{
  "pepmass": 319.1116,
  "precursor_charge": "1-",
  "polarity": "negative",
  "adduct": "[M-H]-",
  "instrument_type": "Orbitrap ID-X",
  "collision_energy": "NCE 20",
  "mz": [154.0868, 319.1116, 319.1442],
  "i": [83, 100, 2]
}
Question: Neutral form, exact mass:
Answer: 320.1195
Question: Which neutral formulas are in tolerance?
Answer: C16H20N2O3S (-1.8 ppm), C10H19F3N2O6 (-2.0 ppm), C11H20F4N2O2S (+2.2 ppm), C11H23F2O6P (-3.6 ppm), C16H18ClFN4 (-4.8 ppm); 30 CHNOPSFCl formulas within 5 ppm
Question: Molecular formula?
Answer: C16H20N2O3S
Question: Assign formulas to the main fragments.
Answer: 154.0868 C8H12NO2-
Question: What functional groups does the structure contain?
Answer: carboxylic acid, amide, thiazole
Question: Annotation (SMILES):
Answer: O=C(Cc1csc(C2CC2)n1)NC1C2CCC(C2)C1C(=O)O
